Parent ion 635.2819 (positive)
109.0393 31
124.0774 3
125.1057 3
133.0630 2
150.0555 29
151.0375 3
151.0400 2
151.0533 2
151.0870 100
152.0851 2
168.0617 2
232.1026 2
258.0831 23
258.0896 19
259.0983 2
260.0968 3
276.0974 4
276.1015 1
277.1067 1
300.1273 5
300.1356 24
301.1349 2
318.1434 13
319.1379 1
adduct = [2M+H]+
formula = C16H19N3O4
fragments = 318.1434 C16H20N3O4+; 300.1356 C16H18N3O3+; 276.0974 C13H14N3O4+; 151.0870 C8H11N2O+; 150.0555 C8H8NO2+; 125.1057 C7H13N2+; 124.0774 C7H10NO+; 109.0393 C5H5N2O+
smiles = COc1cc(NC(=O)c2cn(C(C)C)nc2C)ccc1C(=O)O
instrument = Bruker timsTOF Pro 2
collision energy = 60 eV
ccs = 286.8
